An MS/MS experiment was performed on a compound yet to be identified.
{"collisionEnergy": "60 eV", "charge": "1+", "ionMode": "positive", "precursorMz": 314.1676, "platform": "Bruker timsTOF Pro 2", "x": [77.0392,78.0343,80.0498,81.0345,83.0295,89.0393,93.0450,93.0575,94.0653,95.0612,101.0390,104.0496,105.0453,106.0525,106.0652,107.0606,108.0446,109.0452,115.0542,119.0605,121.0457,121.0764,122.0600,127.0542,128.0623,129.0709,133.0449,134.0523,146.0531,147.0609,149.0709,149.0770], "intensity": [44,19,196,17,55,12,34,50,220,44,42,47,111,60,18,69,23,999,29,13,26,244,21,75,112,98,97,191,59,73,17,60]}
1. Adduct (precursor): [M+H]+
2. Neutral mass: 313.1590
3. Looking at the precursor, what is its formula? C18H21FN3O+
4. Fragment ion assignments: 147.0609 C10H8F+, 134.0523 C9H7F+, 133.0449 C9H6F+, 127.0542 C10H7+, 121.0764 C7H9N2+, 109.0452 C7H6F+, 94.0653 C6H8N+, 80.0498 C5H6N+
5. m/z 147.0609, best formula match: C10H8F+
6. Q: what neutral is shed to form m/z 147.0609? C8H13N3O
7. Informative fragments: 109.0452 = fluorobenzyl
8. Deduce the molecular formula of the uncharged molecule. C18H20FN3O
9. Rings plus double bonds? 10
10. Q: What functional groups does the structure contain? amide; benzene ring; pyrrolidine; pyrazole; aryl fluoride
11. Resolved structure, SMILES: Cn1cc(C2CC2C(=O)N2CCCC2c2ccc(F)cc2)cn1
